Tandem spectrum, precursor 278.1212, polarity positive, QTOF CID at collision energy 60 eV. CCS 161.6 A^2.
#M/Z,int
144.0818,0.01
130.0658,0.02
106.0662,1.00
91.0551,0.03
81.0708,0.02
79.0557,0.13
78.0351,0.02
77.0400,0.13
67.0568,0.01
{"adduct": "[M+H]+", "candidate_formulas": "C15H19NO2S (+1.0 ppm), C12H17F2NO4 (+4.9 ppm), C7H18ClF2N5O2 (+8.0 ppm), C6H18F2N5O3P (+8.6 ppm), C12H21Cl2N3 (+9.6 ppm); 19 CHNOPSFCl formulas within 10 ppm", "formula": "C15H19NO2S", "fragments": "106.0662 C7H8N+; 79.0557 C6H7+; 77.0400 C6H5+", "diagnostic_ions": "91.0551 = benzyl/tropylium, 77.0400 = phenyl", "groups": "amide; benzene ring", "smiles": "c1ccc(NC(=O)CC2C=CCC2)c(CS(C)=O)c1", "name": "2-(cyclopent-2-en-1-yl)-N-[2-(methanesulfinylmethyl)phenyl]acetamide"}
